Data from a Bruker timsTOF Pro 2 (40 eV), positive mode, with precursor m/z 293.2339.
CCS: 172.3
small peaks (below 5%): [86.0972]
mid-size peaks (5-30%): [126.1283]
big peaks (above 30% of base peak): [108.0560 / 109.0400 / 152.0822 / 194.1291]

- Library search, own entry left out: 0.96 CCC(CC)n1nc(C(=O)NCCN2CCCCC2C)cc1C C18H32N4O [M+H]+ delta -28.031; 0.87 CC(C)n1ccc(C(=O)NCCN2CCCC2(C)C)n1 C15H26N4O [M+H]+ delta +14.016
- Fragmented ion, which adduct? [M+H]+
- Elemental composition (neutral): C16H28N4O
- Major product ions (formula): 194.1291 C10H16N3O+; 152.0822 C7H10N3O+; 126.1283 C8H16N+; 109.0400 C5H5N2O+; 108.0560 C5H6N3+
- Write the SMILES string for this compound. C1CCCN(CCN(CCC)C(=O)c2n[nH]cc2C)CC1
